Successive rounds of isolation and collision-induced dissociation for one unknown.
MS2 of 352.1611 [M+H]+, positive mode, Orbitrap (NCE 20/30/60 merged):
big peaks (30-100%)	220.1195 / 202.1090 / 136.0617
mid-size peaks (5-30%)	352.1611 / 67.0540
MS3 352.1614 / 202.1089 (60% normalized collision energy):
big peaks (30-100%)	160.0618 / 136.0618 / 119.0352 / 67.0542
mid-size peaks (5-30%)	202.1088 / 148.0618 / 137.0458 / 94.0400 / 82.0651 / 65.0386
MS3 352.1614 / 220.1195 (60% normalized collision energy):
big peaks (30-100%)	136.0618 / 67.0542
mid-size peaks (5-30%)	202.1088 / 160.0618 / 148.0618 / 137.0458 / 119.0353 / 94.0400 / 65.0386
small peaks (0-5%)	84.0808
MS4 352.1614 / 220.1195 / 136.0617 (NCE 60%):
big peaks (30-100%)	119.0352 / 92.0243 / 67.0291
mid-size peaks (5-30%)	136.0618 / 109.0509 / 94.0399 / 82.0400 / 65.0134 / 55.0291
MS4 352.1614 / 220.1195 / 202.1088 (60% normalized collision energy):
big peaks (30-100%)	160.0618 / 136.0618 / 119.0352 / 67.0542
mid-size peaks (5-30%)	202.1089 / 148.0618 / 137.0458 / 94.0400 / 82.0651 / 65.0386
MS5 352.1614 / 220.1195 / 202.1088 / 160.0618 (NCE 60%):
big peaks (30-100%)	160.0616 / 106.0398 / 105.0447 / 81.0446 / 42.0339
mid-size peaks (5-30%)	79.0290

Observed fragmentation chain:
C15H22N5O5+, minus C5H10O5 gives C10H12N5+
C15H22N5O5+, minus C5H8O4 gives C10H14N5O+, minus C5H8O gives C5H6N5+
C15H22N5O5+, minus C5H8O4 gives C10H14N5O+, minus H2O gives C10H12N5+, minus C3H6 gives C7H6N5+
1. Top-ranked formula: C15H21N5O5
2. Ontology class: Nucleosides, nucleotides, and analogues / Purine nucleosides
3. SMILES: C1(n2cnc3c(NC4CCCC4O)ncnc32)OC(CO)C(O)C1O
4. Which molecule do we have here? N-2-Hydroxycyclopentyladenosine
